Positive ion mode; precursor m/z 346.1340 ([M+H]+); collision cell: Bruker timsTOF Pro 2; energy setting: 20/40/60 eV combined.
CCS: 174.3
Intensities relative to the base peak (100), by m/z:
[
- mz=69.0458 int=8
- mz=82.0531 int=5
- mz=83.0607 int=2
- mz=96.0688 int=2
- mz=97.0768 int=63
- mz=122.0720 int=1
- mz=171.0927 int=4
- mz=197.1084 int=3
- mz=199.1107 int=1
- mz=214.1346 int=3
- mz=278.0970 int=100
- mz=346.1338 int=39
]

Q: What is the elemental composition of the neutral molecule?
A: C16H19N5O2S
Q: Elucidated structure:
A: Cc1cccc(S(=O)(=O)N2CCN(C)C(c3ncc[nH]3)C2)c1C#N
